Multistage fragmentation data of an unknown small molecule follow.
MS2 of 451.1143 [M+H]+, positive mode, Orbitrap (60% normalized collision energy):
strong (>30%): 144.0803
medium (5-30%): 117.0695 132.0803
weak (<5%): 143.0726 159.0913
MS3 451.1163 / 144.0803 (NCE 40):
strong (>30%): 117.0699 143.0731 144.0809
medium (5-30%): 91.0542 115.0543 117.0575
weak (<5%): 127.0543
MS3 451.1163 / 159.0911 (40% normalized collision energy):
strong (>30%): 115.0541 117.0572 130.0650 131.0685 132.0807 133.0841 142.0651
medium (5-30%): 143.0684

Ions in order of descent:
C21H24FN2O4S2+, minus C11H14FNO4S2 gives C10H10N+
C21H24FN2O4S2+, minus C11H13FO4S2 gives C10H11N2+
FORMULA: C21H23FN2O4S2
SMILES: Cc1cc(S(=O)(=O)C2CS(=O)(=O)CC2NCCc2c[nH]c3ccccc23)ccc1F
